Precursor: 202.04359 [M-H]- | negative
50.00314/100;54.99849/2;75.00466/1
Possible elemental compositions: C7H7F2N3O2 (+1.2 ppm), C8H11FNO2P (-1.4 ppm), C9H11ClFNO (-2.2 ppm), C12H10ClN (+3.4 ppm), C10H9N3S (-4.2 ppm); 6 CHNOPSFCl formulas within 5 ppm. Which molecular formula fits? C7H7F2N3O2. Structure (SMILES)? FC(F)c1c(C(=O)O)nnn1C1CC1. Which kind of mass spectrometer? Orbitrap ID-X. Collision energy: 60% (normalized).
